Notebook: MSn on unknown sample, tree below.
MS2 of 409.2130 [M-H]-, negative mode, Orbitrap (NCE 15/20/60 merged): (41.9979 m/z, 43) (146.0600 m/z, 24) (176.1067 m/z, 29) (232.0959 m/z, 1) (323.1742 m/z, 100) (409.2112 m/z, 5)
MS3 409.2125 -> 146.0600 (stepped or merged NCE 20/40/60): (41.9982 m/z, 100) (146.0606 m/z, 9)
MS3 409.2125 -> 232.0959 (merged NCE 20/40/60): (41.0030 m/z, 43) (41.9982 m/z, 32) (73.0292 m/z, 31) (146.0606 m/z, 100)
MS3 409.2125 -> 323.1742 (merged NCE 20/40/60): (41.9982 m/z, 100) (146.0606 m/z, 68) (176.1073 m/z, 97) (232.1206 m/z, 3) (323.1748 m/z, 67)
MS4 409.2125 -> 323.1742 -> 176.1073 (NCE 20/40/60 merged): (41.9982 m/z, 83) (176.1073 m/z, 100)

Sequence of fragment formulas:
C24H29N2O4- -(C15H21NO3)-> C9H8NO-
C24H29N2O4- -(C4H6O2)-> C20H23N2O2- -(C9H9NO)-> C11H14NO-
formula: C24H30N2O4
smiles: COC(=O)CCNC(=O)C(Cc1ccccc1)NC(=O)c1ccc(C(C)(C)C)cc1
